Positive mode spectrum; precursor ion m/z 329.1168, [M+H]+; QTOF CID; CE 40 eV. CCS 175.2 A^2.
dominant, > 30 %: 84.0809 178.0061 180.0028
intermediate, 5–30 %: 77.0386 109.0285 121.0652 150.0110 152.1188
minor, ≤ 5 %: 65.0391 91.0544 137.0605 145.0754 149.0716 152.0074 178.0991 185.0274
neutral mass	328.1091
precursor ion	C17H18ClN4O+
fragments	178.0061 C9H5ClNO+; 152.1188 C8H14N3+; 150.0110 C8H5ClN+; 145.0754 C9H9N2+; 84.0809 C5H10N+; 77.0386 C6H5+
diagnostic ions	84.0809 = tetrahydropyridinium (piperidine type); 77.0386 = phenyl
formula	C17H17ClN4O
rdbe	11
groups	amide; benzene ring; indole; piperidine; pyrazole; aryl chloride
smiles	c1ccnn1C1CCCN(C(=O)c2c[nH]c3cc(Cl)ccc23)C1
